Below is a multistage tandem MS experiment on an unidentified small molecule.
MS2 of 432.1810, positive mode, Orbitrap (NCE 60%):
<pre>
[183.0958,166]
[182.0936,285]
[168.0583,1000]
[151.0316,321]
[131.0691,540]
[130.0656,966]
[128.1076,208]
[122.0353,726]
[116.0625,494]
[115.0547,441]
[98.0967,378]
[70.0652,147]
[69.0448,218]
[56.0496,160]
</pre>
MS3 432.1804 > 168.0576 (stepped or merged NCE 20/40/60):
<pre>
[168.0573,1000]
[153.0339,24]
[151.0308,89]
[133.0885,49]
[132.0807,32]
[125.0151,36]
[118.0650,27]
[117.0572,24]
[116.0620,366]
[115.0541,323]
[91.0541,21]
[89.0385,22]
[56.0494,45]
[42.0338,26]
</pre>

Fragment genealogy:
C21H27ClN5O3+ -(C12H16N4O3)-> C9H11ClN+
Q: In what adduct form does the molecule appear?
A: [M+H-H2O]+
Q: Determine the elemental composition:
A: C21H28ClN5O4
Q: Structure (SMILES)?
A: CC1CN(C(=O)Cn2cc(NC(=O)NCC(C)(O)c3cccc(Cl)c3)cn2)CC(C)O1
